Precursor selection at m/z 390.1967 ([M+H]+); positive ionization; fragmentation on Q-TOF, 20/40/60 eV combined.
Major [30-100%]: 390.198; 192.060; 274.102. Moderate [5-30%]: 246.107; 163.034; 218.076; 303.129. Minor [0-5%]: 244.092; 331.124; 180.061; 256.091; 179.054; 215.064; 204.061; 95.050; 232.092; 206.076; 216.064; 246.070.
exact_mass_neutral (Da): 389.1885. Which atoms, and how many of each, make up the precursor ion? C19H28N5O2S+. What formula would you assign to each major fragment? 274.102 C14H16N3OS+, 246.107 C13H16N3S+, 192.060 C9H10N3S+. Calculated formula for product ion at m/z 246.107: C13H16N3S+. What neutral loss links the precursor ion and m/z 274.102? C5H12N2O. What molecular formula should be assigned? C19H27N5O2S. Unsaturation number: 9. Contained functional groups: amide; aniline nitrogen; piperidine; thiophene; pyrimidine. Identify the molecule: 2-[(1-{5,6-dimethylthieno[2,3-d]pyrimidin-4-yl}piperidin-4-yl)formamido]-N-propylacetamide. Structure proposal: CCCNC(=O)CNC(=O)C1CCN(c2ncnc3sc(C)c(C)c23)CC1.
